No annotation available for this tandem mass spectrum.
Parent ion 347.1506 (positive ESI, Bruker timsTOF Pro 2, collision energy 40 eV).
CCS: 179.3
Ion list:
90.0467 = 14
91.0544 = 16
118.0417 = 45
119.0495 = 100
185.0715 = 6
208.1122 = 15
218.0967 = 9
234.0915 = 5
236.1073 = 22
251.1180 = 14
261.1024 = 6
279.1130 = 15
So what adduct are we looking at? [M+H]+. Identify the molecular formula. C20H18N4O2. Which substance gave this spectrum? 4-[(1H-imidazol-1-yl)methyl]-N-(1-oxo-1,2,3,4-tetrahydroisoquinolin-7-yl)benzamide. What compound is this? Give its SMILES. O=C(Nc1ccc2c(c1)C(=O)NCC2)c1ccc(Cn2ccnc2)cc1.
